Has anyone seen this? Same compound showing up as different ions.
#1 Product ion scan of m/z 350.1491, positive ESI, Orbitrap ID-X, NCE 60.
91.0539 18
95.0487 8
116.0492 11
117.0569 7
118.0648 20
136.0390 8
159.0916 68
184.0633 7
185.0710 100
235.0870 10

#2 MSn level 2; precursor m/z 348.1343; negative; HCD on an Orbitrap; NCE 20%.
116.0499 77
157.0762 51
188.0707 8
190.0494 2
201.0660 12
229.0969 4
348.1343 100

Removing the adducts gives 349.1418 from 350.1491 as [M+H]+, 349.1416 from 348.1343 as [M-H]-.
FORMULA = C20H19N3O3
FRAGMENTS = from the [M-H]- precursor, 157.0762 C10H9N2-; 116.0499 C8H6N-
SMILES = CCOC(=O)c1cccc(NC(=O)c2cc(C)nn2-c2ccccc2)c1
NAME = ETHYL 3-(3-METHYL-1-PHENYL-1H-PYRAZOLE-5-AMIDO)BENZOATE
